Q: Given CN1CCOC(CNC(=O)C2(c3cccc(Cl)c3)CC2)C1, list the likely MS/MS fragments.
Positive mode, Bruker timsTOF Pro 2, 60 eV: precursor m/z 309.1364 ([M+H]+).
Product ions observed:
small at m/z 149.016 89.040 125.016.
medium at m/z 151.032.
large at m/z 115.055 116.063.
